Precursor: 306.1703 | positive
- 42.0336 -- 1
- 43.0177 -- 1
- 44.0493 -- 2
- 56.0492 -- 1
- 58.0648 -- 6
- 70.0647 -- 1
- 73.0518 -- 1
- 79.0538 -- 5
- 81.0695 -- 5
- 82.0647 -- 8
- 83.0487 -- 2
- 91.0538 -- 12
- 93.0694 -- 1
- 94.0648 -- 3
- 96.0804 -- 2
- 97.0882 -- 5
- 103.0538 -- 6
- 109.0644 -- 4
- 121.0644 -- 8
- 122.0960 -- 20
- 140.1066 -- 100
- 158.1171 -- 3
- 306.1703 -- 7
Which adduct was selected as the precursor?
[M+H]+
Identify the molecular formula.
C17H23NO4
Exercise: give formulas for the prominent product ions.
140.1066 C8H14NO+, 122.0960 C8H12N+, 121.0644 C8H9O+, 103.0538 C8H7+, 91.0538 C7H7+, 82.0647 C5H8N+, 79.0538 C6H7+, 58.0648 C3H8N+
Natural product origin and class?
Alkaloids; Ornithine alkaloids; Tropane alkaloids
Candidate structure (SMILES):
CN1C2CC(OC(=O)C(CO)c3ccccc3)CC1C(O)C2
State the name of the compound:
anisodamine
source_family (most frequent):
Solanaceae
Which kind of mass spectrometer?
Orbitrap ID-X
Collision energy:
NCE 45%
